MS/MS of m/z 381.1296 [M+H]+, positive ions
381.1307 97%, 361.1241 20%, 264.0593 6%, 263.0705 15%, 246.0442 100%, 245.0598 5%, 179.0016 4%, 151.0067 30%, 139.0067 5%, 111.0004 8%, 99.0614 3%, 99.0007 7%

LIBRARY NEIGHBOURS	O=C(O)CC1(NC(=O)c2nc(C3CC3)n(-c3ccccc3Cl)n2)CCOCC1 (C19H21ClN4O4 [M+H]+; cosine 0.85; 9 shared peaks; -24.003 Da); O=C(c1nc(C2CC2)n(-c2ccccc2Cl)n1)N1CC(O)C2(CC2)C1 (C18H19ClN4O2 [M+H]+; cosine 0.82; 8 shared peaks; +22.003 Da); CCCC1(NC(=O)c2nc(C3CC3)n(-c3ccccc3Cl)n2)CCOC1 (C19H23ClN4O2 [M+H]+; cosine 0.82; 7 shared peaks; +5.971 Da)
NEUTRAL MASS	380.1215
CANDIDATE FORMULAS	C18H19ClF2N4O (+2.0 ppm), C11H21FN8O2S2 (+2.7 ppm), C21H18ClFN4 (+5.1 ppm), C16H29O4PS2 (-5.7 ppm), C14H25F4O3PS (+6.6 ppm); 145 CHNOPSFCl formulas within 10 ppm
FORMULA	C18H19ClF2N4O
FRAGMENTS	361.1241 C18H19ClFN4O+; 263.0705 C12H12ClN4O+; 246.0442 C12H9ClN3O+
NEUTRAL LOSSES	FH (hydrogen fluoride) to 361.1241
RDBE	10
GROUPS	amide; benzene ring; aryl chloride
NAME	1-(2-chlorophenyl)-5-cyclopropyl-N-(4,4-difluorocyclohexyl)-1H-1,2,4-triazole-3-carboxamide
SMILES	O=C(NC1CCC(F)(F)CC1)c1nc(C2CC2)n(-c2ccccc2Cl)n1
INSTRUMENT	Bruker timsTOF Pro 2
COLLISION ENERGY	stepped 20/40/60 eV
CCS	195.3
